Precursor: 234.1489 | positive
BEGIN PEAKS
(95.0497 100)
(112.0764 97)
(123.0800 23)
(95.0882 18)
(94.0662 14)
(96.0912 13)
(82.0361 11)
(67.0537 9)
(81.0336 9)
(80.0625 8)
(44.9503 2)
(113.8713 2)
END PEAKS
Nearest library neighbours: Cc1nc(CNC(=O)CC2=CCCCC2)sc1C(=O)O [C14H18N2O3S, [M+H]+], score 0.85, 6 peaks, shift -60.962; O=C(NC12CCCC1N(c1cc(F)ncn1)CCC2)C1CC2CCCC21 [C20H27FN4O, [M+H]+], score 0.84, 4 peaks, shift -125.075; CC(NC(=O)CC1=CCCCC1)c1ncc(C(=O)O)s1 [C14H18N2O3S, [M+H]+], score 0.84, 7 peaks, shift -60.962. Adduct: [M+H-H2O]+. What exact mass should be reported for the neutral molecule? 251.1521. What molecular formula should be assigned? C14H21NO3. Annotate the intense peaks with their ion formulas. 123.0800 C8H11O+, 112.0764 C6H10NO+, 95.0497 C6H7O+. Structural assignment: O=C(CC1=CCCCC1)NC1CCCC1C(=O)O. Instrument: Bruker timsTOF Pro 2. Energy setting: 40 eV.
